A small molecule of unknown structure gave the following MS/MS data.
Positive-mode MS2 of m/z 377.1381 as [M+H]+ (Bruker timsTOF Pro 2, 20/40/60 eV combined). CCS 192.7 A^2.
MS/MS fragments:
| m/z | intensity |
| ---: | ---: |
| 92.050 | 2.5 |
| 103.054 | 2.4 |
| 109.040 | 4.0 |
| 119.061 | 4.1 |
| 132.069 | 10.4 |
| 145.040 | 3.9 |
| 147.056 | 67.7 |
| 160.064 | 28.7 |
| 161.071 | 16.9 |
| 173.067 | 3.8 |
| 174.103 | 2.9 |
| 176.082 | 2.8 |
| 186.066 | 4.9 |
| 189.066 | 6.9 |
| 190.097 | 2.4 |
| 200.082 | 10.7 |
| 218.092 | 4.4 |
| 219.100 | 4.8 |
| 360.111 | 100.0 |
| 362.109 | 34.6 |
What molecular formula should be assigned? C18H21ClN4O3
Annotated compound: 5-{[2-(4-chloro-2-methylphenoxy)acetamido]methyl}-4H,5H,6H,7H-pyrazolo[1,5-a]pyridine-3-carboxamide
Output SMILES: Cc1cc(Cl)ccc1OCC(=O)NCC1CCn2ncc(C(N)=O)c2C1
